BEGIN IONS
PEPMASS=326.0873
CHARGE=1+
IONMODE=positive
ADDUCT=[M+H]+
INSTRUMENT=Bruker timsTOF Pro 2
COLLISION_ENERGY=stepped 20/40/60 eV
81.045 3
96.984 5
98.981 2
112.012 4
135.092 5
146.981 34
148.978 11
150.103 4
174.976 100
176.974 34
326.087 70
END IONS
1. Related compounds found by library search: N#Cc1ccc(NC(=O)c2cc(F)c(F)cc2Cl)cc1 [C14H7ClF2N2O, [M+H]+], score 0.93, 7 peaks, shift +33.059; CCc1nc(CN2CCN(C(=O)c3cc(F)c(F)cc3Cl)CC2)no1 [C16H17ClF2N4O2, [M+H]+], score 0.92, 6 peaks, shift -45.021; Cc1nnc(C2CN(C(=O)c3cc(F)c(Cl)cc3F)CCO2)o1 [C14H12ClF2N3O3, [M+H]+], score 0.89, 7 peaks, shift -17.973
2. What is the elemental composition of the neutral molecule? C15H14ClF2N3O
3. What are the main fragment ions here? 174.976 C7H2ClF2O+; 150.103 C8H12N3+; 146.981 C6H2ClF2+; 135.092 C8H11N2+; 112.012 C6H2F2+
4. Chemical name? 1-(2-chloro-4,5-difluorobenzoyl)-3-(1H-pyrazol-5-yl)piperidine
5. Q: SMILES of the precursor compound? O=C(c1cc(F)c(F)cc1Cl)N1CCCC(c2ccn[nH]2)C1
